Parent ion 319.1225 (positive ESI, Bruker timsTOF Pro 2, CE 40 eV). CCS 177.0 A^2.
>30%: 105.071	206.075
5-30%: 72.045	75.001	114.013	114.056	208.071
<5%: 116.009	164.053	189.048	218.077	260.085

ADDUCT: [M+H]+
PRECURSOR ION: C15H19N4O2S+
FRAGMENTS: 206.075 C10H12N3S+; 114.013 C3H4N3S+; 105.071 C8H9+
FORMULA: C15H18N4O2S
RDBE: 9
SMILES: c1(NC(=O)CCNC(C)=O)nnc(Cc2ccc(C)cc2)s1
